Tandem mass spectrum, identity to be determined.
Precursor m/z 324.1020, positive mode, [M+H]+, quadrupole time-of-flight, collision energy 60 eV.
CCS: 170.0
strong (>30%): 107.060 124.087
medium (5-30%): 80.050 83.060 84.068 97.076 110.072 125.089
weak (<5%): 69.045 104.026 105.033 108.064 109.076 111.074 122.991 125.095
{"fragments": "124.087 C6H10N3+; 110.072 C5H8N3+; 107.060 C6H7N2+; 97.076 C5H9N2+; 80.050 C5H6N+", "formula": "C14H17N3O4S", "groups": "ester, methoxy, aniline nitrogen, sulfonamide, benzene ring, pyrazole", "smiles": "COC(=O)c1cccc(S(=O)(=O)Nc2c(C)nn(C)c2C)c1"}
